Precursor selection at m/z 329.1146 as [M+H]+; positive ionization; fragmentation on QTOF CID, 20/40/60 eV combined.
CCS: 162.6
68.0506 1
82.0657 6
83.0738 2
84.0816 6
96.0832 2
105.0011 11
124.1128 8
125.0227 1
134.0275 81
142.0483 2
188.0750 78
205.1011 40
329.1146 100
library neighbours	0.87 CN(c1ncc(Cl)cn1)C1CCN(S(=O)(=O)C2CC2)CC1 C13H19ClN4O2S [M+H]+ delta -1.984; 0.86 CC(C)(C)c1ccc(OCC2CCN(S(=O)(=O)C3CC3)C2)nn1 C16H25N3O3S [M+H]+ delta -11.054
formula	C12H19F3N2O3S
fragments	205.1011 C8H17N2O2S+, 134.0275 C4H8NO2S+, 124.1128 C8H14N+, 105.0011 C3H5O2S+, 84.0816 C5H10N+, 82.0657 C5H8N+
diagnostic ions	84.0816 = tetrahydropyridinium (piperidine type)
smiles	O=C(CCC(F)(F)F)NC1CCN(S(=O)(=O)C2CC2)CC1
